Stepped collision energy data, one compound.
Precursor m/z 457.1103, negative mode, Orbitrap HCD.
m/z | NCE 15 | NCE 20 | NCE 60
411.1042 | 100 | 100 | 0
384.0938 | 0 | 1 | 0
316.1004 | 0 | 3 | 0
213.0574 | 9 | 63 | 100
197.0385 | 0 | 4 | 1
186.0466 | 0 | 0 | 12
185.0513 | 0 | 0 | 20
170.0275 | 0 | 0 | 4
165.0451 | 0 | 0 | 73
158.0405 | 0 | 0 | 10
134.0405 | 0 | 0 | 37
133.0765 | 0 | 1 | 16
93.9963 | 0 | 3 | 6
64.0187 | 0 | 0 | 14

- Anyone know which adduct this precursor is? [M+HCOO]-
- Annotated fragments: 411.1042 C19H16FN6O2S-
- Based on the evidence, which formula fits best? C19H17FN6O2S
- Proposed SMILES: CNS(=O)(=O)c1ccc(CNc2ccc3nnc(-c4ccccc4F)n3n2)cc1
